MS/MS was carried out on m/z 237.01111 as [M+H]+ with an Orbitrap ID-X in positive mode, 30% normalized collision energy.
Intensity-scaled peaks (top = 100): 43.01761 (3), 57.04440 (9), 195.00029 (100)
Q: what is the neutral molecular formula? C5H8N4O3S2. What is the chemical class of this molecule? Thiadiazoles. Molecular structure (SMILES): CC(=O)N=c1sc(S(N)(=O)=O)nn1C. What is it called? methazolamide.
